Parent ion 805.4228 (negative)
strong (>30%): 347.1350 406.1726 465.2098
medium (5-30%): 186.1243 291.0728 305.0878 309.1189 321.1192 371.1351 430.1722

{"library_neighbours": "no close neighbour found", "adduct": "[M-H]-", "neutral_mass": "806.4291", "formula": "C42H56F2N8O6", "fragments": "186.1243 C8H16N3O2-", "rdbe": "18", "class": "Amino acids, peptides, and analogues", "name": "Birinapant", "smiles": "c1cc(F)cc2[nH]c(-c3[nH]c4cc(F)ccc4c3CC3CC(O)CN3C(=O)C(CC)NC(=O)C(C)NC)c(CC3CC(O)CN3C(=O)C(CC)NC(=O)C(C)NC)c12", "instrument": "Orbitrap ID-X", "collision_energy": "NCE 45%"}
